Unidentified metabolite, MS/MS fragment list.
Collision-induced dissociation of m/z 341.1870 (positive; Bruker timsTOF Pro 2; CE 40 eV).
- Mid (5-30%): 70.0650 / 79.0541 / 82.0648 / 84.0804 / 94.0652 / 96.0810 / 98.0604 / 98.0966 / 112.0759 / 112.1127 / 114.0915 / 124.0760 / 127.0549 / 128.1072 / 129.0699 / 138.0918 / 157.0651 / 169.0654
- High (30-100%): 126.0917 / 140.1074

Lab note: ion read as [M+H]+, so M = 341.1870 - 1.0073 = 340.1797 Da.
Tolerance 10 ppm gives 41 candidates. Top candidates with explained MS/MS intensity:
C13H24N8OS +1.0 ppm, 98%
C20H24N2O3 +3.0 ppm, 100%
C14H25N6O2P +6.1 ppm, 98%
Scoring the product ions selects C20H24N2O3 (mass error +3.0 ppm, RDBE 10).
Fragment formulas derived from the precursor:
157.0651 C11H9O+, loss of C9H16N2O2
140.1074 C8H14NO+, loss of C12H11NO2
129.0699 C10H9+, loss of C10H16N2O3
126.0917 C7H12NO+, loss of C13H13NO2
124.0760 C7H10NO+, loss of C13H15NO2
112.1127 C7H14N+, loss of C13H11NO3
96.0810 C6H10N+, loss of C14H15NO3
84.0804 C5H10N+, loss of C15H15NO3
79.0541 C6H7+, loss of C14H18N2O3
Structural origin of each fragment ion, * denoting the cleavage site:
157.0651 *COc1ccc2ccccc2c1
140.1074 *CC1CN(C2CC2)CCO1
129.0699 *c1ccc2ccccc2c1
126.0917 *C1CN(C2CC2)CCO1
Identified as O=C(COc1ccc2ccccc2c1)NCC1CN(C2CC2)CCO1 (molecular formula C20H24N2O3).
